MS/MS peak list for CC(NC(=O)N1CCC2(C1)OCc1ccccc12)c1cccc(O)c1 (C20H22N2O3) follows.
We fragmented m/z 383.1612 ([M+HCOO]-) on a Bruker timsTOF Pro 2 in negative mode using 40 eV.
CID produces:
93.035:48 (C6H5O-)
119.050:999 (C8H7O-)
144.082:133 (C10H10N-)
162.054:229
174.090:101
174.093:25 (C11H12NO-)
337.155:432 (C20H21N2O3-)
337.169:83
CCS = 191.1
